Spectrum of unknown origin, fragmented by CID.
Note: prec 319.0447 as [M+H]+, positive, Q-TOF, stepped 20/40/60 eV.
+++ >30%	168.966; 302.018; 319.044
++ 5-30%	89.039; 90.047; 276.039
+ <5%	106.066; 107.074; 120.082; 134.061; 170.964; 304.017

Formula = C15H15BrN2O
Rdbe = 9
Smiles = Cc1cc(NCc2cccc(Br)c2)ccc1C(N)=O
